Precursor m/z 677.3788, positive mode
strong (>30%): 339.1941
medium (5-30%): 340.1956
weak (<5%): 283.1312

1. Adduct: [2M+H]+
2. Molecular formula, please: C18H22N6O
3. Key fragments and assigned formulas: 339.1941 C18H23N6O+
4. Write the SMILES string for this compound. C(=O)(Nc1cccc(-c2nncn2C)c1)c1cnn(C(C)(C)C)c1C
5. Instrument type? Bruker timsTOF Pro 2
6. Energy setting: 20 eV
7. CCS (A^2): 263.9
